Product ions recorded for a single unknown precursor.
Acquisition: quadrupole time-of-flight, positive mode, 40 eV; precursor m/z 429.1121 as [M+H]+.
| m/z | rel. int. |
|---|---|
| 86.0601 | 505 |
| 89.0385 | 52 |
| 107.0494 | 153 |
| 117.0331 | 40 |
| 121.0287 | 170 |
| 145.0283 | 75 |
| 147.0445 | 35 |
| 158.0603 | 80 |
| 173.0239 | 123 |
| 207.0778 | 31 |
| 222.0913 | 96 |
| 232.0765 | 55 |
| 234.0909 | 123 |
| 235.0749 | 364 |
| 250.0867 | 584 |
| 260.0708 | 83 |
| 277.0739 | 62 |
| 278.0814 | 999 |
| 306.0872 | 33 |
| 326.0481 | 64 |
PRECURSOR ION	C21H21N2O6S+
FRAGMENTS	278.0814 C17H12NO3+; 250.0867 C16H12NO2+; 86.0601 C4H8NO+
FORMULA	C21H20N2O6S
SMILES	Cc1ccc(NC(=O)c2cc(=O)c3ccccc3o2)cc1S(=O)(=O)N1CCOCC1
